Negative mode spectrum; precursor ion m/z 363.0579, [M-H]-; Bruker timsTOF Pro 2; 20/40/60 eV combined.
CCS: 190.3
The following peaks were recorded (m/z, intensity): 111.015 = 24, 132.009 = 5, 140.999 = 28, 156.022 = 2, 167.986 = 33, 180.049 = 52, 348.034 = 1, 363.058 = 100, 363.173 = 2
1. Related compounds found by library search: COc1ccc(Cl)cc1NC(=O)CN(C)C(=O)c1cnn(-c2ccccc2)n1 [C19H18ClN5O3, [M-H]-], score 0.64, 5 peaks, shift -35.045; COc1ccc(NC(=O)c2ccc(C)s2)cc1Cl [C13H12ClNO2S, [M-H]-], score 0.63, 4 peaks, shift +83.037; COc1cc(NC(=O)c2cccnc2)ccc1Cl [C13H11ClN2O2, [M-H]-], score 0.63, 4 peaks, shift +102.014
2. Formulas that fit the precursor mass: C17H17ClN2O3S (+0.9 ppm), C13H20Cl2F2O5 (-1.1 ppm), C14H24Cl2F2S2 (-3.5 ppm), C13H10F2N8OS (-4.0 ppm), C10H20O12S (-6.5 ppm); 152 CHNOPSFCl formulas within 10 ppm
3. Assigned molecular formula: C17H17ClN2O3S
4. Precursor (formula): C17H16ClN2O3S-
5. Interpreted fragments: 180.049 C9H10NOS-; 167.986 C7H3ClNO2-; 132.009 C7H2NO2-; 111.015 C5H5NS-
6. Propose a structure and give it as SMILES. COc1ccc(Cl)cc1NC(=O)c1sc(NC(=O)C2CC2)cc1C
